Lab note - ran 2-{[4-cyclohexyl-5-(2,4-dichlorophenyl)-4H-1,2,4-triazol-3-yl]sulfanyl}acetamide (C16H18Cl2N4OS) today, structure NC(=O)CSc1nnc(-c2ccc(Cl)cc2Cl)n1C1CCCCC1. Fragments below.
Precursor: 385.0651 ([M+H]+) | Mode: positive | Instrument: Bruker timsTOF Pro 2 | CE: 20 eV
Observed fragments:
strong (>30%): 385.065 [C16H19Cl2N4OS+] 302.987 [C10H9Cl2N4OS+]
medium (5-30%): 368.039 [C16H16Cl2N3OS+] 285.961 [C10H6Cl2N3OS+]
